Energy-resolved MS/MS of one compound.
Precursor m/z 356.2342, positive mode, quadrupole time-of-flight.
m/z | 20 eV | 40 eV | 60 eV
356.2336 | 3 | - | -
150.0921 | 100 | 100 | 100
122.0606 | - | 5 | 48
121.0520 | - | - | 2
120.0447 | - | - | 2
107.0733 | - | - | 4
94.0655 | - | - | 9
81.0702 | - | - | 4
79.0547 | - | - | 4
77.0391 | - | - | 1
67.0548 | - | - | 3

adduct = [M+H]+
fragments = 150.0921 C9H12NO+, 122.0606 C7H8NO+
formula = C21H29N3O2
smiles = CCN1CC(CN(C)C(=O)c2cc(C)n(CC)c2C)Oc2ccccc21
